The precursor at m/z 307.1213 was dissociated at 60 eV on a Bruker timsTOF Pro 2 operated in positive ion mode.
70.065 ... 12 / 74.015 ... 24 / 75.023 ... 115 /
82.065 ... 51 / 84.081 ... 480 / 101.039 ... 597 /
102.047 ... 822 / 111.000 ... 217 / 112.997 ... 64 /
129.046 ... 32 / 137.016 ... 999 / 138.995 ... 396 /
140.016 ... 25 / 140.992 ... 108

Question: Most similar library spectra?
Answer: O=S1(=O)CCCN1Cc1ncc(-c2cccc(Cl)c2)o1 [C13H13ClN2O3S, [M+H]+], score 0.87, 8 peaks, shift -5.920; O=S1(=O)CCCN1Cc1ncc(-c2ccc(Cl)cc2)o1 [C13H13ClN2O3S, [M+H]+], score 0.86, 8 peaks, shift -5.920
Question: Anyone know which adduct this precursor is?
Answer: [M+H]+
Question: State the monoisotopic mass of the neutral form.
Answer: 306.1135
Question: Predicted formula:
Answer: C16H19ClN2O2
Question: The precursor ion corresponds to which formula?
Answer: C16H20ClN2O2+
Question: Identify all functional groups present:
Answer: alcohol, tertiary amine, benzene ring, aryl chloride
Question: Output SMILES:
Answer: OCCCN(Cc1ncc(-c2ccc(Cl)cc2)o1)C1CC1
